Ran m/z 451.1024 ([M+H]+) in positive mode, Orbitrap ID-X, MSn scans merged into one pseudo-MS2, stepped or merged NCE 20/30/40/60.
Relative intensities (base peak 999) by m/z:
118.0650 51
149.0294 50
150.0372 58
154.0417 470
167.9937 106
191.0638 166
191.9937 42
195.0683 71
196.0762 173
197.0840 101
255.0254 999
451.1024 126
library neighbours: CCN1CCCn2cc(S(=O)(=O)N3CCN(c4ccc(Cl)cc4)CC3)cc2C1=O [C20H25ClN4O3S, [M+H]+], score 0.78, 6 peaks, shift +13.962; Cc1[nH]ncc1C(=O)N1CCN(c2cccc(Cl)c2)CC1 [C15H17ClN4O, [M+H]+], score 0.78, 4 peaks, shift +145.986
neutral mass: 450.0951
candidate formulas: C20H23ClN4O2S2 (+0.1 ppm), C14H20Cl2F4N6O2 (-2.2 ppm), C16H16FN8O5P (-3.1 ppm), C17H15FN6O8 (+3.5 ppm), C14H25Cl2F5N2O2S (+3.8 ppm); 182 CHNOPSFCl formulas within 5 ppm
formula: C20H23ClN4O2S2
fragments: 255.0254 C10H11N2O2S2+; 197.0840 C10H14ClN2+; 195.0683 C10H12ClN2+; 191.0638 C10H11N2S+; 167.9937 C7H6NS2+; 154.0417 C8H9ClN+; 118.0650 C8H8N+
class: Piperazines
groups: aniline nitrogen, sulfonamide, benzene ring, piperazine, thiophene, pyrazole, aryl chloride
smiles: c1(-c2cc(C)[nH]n2)c(C)sc(C)c1S(=O)(=O)N1CCN(c2cccc(Cl)c2)CC1
name: 1-(3-CHLOROPHENYL)-4-{[2,5-DIMETHYL-4-(3-METHYL-1H-PYRAZOL-5-YL)THIOPHEN-3-YL]SULFONYL}PIPERAZINE
